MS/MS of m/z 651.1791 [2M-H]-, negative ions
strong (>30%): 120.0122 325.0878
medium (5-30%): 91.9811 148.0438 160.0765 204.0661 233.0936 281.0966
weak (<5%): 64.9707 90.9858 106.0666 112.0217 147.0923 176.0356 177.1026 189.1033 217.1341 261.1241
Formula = C14H18N2O5S
Precursor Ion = C28H35N4O10S2-
Fragments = 281.0966 C13H17N2O3S-; 233.0936 C12H13N2O3-; 160.0765 C10H10NO-; 148.0438 C5H10NO2S-; 120.0122 C3H6NO2S-; 106.0666 C7H8N-; 91.9811 CH2NO2S-; 90.9858 C2H3O2S-
Smiles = Cc1ccc(C(=O)O)cc1NC(=O)CCN1CCCS1(=O)=O
Instrument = Bruker timsTOF Pro 2
Collision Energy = 60 eV
Ccs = 241.7
